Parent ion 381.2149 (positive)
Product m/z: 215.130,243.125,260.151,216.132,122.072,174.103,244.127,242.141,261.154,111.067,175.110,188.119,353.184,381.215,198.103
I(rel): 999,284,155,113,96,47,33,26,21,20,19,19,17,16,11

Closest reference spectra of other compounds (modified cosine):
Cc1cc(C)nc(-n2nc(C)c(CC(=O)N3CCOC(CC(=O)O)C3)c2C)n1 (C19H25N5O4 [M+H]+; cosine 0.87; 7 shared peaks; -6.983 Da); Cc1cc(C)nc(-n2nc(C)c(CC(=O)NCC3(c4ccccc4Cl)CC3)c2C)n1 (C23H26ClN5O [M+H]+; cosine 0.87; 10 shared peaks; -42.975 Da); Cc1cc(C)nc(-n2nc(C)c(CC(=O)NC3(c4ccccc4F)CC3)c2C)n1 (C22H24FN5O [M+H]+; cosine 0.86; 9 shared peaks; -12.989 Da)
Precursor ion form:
[M+H]+
Which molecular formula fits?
C19H24N8O
Parent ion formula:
C19H25N8O+
Exercise: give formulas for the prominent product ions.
260.151 C13H18N5O+; 243.125 C13H15N4O+; 215.130 C12H15N4+; 174.103 C10H12N3+; 122.072 C6H8N3+
Structure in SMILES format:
Cc1cc(C)nc(-n2nc(C)c(CC(=O)NC3(c4nnc[nH]4)CCC3)c2C)n1
Instrument:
Bruker timsTOF Pro 2
Which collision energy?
40 eV
Collision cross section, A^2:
200.3
